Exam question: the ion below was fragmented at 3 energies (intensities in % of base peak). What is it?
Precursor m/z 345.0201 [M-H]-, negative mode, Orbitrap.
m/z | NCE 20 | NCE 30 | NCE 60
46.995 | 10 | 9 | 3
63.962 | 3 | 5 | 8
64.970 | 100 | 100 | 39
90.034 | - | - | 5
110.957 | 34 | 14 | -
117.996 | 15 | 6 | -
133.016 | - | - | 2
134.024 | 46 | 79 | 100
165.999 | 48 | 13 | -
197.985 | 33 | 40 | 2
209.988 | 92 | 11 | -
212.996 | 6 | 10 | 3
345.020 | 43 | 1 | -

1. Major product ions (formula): 212.996 C7H5N2O4S-; 209.988 C5H8NO4S2-; 197.985 C7H4NO4S-; 165.999 C4H8NO2S2-; 117.996 C3H4NO2S-; 64.970 HO2S-
2. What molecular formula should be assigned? C12H14N2O6S2
3. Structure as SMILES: CSCCC(NS(=O)(=O)c1ccc2[nH]c(=O)oc2c1)C(=O)O
